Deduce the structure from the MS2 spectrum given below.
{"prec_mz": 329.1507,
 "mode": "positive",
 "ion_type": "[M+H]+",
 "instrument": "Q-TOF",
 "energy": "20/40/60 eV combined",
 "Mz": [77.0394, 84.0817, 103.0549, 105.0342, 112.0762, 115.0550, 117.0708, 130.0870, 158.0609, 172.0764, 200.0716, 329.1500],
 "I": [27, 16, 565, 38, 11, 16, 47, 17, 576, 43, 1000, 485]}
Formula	C18H20N2O4
Rdbe	10
Name	1-[3-(5-phenyl-1,3-oxazol-2-yl)propanoyl]piperidine-3-carboxylic acid
Smiles	c1(-c2ccccc2)cnc(CCC(=O)N2CCCC(C(=O)O)C2)o1
